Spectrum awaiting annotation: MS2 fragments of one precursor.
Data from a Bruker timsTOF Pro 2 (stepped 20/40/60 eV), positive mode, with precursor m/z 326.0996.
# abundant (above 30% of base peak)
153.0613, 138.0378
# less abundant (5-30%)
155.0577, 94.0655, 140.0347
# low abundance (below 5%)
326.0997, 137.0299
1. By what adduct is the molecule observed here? [M+H]+
2. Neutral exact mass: 325.0919
3. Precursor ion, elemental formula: C14H20N3O2S2+
4. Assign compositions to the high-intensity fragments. 153.0613 C8H11NS+; 138.0378 C7H8NS+; 94.0655 C6H8N+
5. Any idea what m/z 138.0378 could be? C7H8NS+
6. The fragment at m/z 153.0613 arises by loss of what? C6H9N2O2S
7. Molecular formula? C14H19N3O2S2
8. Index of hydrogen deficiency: 7
9. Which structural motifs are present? aniline nitrogen; sulfonamide; thioether; benzene ring; imidazole
10. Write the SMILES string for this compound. CSc1ccc(N(C)S(=O)(=O)c2cn(C(C)C)cn2)cc1
